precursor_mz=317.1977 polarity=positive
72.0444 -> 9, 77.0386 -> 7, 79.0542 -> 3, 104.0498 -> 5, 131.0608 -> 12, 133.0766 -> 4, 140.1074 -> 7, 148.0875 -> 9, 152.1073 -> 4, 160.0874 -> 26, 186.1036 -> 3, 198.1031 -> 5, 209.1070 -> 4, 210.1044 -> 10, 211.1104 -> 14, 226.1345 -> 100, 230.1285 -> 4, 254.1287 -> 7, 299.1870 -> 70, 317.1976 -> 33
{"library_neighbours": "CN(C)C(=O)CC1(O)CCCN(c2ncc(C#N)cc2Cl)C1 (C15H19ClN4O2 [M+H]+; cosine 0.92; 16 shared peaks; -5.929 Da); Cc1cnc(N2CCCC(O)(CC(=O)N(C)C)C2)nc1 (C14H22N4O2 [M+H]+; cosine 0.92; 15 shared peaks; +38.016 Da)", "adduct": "[M+H]+", "candidate_formulas": "C17H24N4O2 (+1.6 ppm), C12H25ClN8 (+4.3 ppm), C15H23F3N4 (+9.3 ppm); 18 CHNOPSFCl formulas within 10 ppm", "formula": "C17H24N4O2", "smiles": "Cc1cc(C)c(C#N)c(N2CCCC(O)(CC(=O)N(C)C)C2)n1", "instrument": "Bruker timsTOF Pro 2", "collision_energy": "20/40/60 eV combined", "ccs": "173.5"}
